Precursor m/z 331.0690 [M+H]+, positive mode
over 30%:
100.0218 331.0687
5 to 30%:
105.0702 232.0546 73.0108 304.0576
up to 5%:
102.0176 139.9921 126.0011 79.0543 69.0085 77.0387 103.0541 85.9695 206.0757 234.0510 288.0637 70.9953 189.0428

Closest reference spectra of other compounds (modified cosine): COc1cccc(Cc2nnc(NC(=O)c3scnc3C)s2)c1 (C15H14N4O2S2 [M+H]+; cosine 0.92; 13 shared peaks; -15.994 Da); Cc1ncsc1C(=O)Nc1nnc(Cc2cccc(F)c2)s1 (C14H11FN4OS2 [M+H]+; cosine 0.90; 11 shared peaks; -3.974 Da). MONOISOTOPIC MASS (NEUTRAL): 330.0609. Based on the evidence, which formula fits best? C15H14N4OS2. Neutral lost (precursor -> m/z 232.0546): C4H5NS. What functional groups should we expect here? amide, benzene ring, thiazole. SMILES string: Cc1ccc(Cc2nnc(NC(=O)c3scnc3C)s2)cc1. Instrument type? Bruker timsTOF Pro 2. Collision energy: stepped 20/40/60 eV. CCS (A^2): 183.6.
